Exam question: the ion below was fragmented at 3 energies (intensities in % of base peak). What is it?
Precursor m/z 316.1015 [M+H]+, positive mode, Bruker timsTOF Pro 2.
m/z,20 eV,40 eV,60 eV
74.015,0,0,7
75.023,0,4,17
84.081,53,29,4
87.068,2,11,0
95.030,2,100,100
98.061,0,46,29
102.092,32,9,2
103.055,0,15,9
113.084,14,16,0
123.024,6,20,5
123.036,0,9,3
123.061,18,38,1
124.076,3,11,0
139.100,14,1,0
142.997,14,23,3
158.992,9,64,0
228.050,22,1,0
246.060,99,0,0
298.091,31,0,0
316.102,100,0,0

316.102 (C14H19FNO4S+) rules the low-energy spectrum, and 95.030 (C6H4F+) rules the high-energy one.
Proposed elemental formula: C14H18FNO4S. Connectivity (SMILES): CC(C(=O)N(C)C1CC(O)C1)S(=O)(=O)c1ccc(F)cc1. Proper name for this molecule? 2-(4-fluorobenzenesulfonyl)-N-(3-hydroxycyclobutyl)-N-methylpropanamide.
